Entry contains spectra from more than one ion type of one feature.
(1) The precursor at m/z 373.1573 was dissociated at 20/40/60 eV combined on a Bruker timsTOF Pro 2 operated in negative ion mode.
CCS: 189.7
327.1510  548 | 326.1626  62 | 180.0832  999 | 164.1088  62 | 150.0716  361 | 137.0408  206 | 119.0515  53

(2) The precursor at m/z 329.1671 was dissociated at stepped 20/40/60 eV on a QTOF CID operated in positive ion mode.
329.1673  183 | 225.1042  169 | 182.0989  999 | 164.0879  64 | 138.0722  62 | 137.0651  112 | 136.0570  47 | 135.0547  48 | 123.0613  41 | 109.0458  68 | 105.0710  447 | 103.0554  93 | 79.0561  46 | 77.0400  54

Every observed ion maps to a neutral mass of 328.1591 from 373.1573 as [M+HCOO]-; 328.1598 from 329.1671 as [M+H]+.
FORMULA	C19H21FN2O2
FRAGMENTS	from the [M+H]+ precursor, 225.1042 C11H14FN2O2+, 182.0989 C10H13FNO+, 164.0879 C10H11FN+, 137.0651 C8H8FN+, 109.0458 C7H6F+
SMILES	c1cc(F)ccc1C1CN(C(=O)NC(C)c2ccccc2)CCO1
NAME	2-(4-fluorophenyl)-N-(1-phenylethyl)morpholine-4-carboxamide
